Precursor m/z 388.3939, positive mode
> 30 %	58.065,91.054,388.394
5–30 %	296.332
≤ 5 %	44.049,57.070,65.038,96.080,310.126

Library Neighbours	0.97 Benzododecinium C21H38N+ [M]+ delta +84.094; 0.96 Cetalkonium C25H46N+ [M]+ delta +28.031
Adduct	[M]+
Formula	C27H50N+
Fragments	296.332 C20H42N+, 91.054 C7H7+, 58.065 C3H8N+
Class	Benzenoids > Benzene and substituted derivatives > Phenylmethylamines
Smiles	CCCCCCCCCCCCCCCCCC[N+](C)(C)Cc1ccccc1
Name	N-Benzyldimethylstearyl ammonium
Instrument	Orbitrap ID-X
Collision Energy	NCE 20/45/60 merged
